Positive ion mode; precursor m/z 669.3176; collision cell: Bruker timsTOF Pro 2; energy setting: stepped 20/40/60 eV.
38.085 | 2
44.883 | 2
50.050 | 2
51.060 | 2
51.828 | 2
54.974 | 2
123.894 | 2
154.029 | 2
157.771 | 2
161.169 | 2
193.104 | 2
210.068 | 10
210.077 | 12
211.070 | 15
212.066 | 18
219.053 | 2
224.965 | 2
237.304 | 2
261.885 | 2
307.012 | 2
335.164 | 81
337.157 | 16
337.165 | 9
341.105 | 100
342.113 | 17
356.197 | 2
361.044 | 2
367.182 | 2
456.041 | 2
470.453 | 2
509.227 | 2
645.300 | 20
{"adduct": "[2M+H]+", "formula": "C17H23ClN4O", "fragments": "335.164 C17H24ClN4O+, 210.068 C11H13ClNO+", "smiles": "CC(C)Cn1ncnc1CN1CCOC(c2cccc(Cl)c2)C1"}
